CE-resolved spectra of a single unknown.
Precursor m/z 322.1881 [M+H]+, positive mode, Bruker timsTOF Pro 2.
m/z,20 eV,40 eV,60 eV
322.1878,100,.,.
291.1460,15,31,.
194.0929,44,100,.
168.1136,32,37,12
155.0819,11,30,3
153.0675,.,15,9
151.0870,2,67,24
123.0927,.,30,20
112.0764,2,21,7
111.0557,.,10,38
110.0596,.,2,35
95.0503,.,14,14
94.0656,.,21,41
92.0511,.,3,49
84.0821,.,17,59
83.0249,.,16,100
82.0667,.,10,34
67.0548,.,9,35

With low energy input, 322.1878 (C15H24N5O3+) is the prominent product ion; with high energy input, 83.0249 (C3H3N2O+) is.
1. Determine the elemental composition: C15H23N5O3
2. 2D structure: Cc1noc(C2CCN(C(=O)NC3CCC(=O)N(C)C3)CC2)n1
